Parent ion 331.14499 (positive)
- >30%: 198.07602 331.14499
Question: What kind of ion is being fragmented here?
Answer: [M+H]+
Question: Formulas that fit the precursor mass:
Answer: C11H27N2O5PS (-0.4 ppm), C18H19FN2O3 (-0.8 ppm), C15H20F2N2O4 (-4.2 ppm); 30 CHNOPSFCl formulas within 5 ppm
Question: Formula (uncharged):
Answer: C18H19FN2O3
Question: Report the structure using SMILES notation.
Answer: O=C(c1coc(C2CCOCC2)n1)N1CCCc2ccc(F)cc21
Question: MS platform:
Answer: Orbitrap ID-X
Question: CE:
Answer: NCE 20
